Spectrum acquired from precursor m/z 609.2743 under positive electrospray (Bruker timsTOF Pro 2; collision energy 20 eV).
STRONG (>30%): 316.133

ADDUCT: [2M+Na]+
FORMULA: C16H20FNO3
